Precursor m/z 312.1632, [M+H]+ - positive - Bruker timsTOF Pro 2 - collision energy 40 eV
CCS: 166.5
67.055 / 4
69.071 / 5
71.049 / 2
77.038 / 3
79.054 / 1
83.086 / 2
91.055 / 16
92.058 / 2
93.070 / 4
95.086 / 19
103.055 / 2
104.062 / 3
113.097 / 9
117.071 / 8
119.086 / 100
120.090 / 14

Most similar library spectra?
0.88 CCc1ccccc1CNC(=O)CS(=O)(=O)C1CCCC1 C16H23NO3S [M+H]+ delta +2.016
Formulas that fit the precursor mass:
C16H25NO3S (+1.3 ppm), C12H25NO8 (-6.7 ppm), C12H21N7OS (+9.9 ppm); 25 CHNOPSFCl formulas within 10 ppm
MolecularFormula:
C16H25NO3S
Can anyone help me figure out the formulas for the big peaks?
119.086 C9H11+; 117.071 C9H9+; 113.097 C7H13O+; 95.086 C7H11+; 69.071 C5H9+
Which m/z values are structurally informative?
77.038 = phenyl
Write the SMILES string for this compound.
c1(S(=O)(=O)NC(C)C2CCOCC2)c(C)cc(C)cc1C
